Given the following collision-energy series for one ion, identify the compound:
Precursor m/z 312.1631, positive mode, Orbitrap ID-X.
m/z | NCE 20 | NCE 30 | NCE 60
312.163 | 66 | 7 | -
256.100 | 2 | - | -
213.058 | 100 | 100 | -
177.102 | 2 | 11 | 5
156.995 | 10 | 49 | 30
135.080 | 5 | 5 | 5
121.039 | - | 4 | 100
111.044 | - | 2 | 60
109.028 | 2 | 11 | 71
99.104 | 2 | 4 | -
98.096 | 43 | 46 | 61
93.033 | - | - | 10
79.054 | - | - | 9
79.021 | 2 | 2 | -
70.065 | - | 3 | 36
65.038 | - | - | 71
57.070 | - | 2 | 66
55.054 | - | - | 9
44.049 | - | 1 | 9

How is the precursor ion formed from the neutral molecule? [M+H]+
Give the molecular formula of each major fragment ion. 213.058 C10H13O3S+, 156.995 C6H5O3S+, 98.096 C6H12N+, 70.065 C4H8N+, 65.038 C5H5+, 57.070 C4H9+
Empirical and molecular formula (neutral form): C16H25NO3S
Structural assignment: CCCCOc1ccc(S(=O)(=O)N2CCCCCC2)cc1
